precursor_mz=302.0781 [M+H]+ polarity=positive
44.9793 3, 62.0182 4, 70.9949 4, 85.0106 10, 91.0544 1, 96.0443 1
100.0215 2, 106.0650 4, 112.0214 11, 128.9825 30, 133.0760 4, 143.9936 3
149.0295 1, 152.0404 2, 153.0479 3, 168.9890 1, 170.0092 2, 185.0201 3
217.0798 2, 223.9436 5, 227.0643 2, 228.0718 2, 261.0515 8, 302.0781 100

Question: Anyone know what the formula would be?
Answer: C15H15N3S2
Question: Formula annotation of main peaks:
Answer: 112.0214 C5H6NS+; 106.0650 C7H8N+
Question: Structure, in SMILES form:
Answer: Cc1ccc(Nc2nc(-c3sc(C)nc3C)cs2)cc1
Question: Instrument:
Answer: Orbitrap ID-X
Question: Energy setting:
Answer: merged NCE 20/45/60
